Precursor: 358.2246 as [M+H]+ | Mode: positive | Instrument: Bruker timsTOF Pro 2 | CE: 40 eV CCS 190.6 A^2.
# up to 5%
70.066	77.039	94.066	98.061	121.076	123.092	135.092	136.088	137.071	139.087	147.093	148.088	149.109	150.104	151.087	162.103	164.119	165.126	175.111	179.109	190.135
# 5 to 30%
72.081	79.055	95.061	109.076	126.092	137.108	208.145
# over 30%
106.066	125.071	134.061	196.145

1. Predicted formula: C19H27N5O2
2. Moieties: amide, tertiary amine, morpholine, pyrazole
3. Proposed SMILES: CCN1CCOC(CNC(=O)c2cc[nH]c2C2CC2)C1c1cnn(C)c1
